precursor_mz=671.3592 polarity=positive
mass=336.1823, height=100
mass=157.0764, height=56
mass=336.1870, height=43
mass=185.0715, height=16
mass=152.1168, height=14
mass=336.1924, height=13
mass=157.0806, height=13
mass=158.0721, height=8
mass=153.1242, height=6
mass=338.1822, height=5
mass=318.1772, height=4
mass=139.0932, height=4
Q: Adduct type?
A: [2M+H]+
Q: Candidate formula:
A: C19H21N5O
Q: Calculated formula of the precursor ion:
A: C38H43N10O2+
Q: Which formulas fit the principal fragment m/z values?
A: 336.1823 C19H22N5O+, 185.0715 C11H9N2O+, 157.0764 C10H9N2+
Q: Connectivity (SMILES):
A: c1c(NC(=O)Cc2ccc(-n3cccn3)cc2)n[nH]c1C1CCCC1
Q: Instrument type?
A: Bruker timsTOF Pro 2
Q: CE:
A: 60 eV
Q: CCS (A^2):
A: 251.1
